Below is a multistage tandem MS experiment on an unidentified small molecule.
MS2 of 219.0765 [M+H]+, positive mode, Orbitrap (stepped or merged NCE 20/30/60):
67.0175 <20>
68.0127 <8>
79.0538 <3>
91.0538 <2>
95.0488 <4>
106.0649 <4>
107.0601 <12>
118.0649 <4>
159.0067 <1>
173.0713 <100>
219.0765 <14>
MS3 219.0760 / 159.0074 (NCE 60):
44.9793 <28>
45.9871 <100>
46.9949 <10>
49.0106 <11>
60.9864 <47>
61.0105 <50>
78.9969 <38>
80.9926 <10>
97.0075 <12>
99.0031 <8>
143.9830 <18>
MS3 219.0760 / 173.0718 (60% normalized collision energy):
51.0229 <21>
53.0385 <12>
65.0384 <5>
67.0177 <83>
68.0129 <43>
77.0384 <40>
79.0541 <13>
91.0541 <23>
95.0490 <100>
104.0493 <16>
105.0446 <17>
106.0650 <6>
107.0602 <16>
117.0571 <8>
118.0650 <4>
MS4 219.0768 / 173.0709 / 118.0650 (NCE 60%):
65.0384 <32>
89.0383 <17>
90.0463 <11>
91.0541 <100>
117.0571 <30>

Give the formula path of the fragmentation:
C11H11N2O3+, minus C2H8N2 gives C9H3O3+
C11H11N2O3+, minus CH2O2 gives C10H9N2O+, minus C2HNO gives C8H8N+
formula: C11H10N2O3
smiles: O=C(O)CC1=NN(c2ccccc2)C(=O)C1
